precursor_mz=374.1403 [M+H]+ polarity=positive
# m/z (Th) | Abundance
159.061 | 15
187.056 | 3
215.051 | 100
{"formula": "C20H20FNO5", "groups": "carboxylic acid, amide, benzene ring, aryl fluoride", "smiles": "O=C(O)CN(C(=O)c1ccc(Oc2cccc(F)c2)cc1)C1CCOCC1", "instrument": "Bruker timsTOF Pro 2", "collision_energy": "40 eV", "ccs": "191.8"}
